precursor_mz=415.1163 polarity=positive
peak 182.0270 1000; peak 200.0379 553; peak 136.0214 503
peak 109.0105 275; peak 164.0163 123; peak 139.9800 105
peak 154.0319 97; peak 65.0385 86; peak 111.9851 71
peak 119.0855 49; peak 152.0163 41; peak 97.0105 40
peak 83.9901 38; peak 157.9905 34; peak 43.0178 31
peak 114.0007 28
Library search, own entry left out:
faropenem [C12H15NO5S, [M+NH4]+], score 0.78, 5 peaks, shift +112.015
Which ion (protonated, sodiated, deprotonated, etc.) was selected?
[M+NH4]+
Theoretical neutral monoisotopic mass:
397.0831
Which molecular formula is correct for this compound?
C17H19NO8S
Main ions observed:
200.0379 C8H10NO3S+; 182.0270 C8H8NO2S+; 136.0214 C7H6NS+
Title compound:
Faropenem daloxate
Please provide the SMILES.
C1(C2CCCO2)=C(C(=O)OCc2oc(=O)oc2C)N2C(=O)C(C(C)O)C2S1
Which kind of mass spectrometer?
Orbitrap ID-X, MSn scans merged into one pseudo-MS2
Collision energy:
merged NCE 15/20/40/60
